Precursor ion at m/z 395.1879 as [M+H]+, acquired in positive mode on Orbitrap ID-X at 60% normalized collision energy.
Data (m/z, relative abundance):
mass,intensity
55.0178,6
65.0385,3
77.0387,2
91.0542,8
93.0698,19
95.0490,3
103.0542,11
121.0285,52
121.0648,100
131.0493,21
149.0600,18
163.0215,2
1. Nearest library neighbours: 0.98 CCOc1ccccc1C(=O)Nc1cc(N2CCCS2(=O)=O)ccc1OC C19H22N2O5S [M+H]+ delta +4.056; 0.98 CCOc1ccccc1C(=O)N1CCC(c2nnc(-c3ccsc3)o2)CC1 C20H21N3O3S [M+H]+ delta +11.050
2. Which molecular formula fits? C22H23FN4O2
3. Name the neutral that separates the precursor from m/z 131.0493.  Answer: C13H17FN4O
4. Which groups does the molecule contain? amide; benzene ring; piperazine; imidazole; aryl fluoride
5. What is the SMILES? CCOc1ccccc1C(=O)N1CCN(c2nccn2-c2ccccc2F)CC1
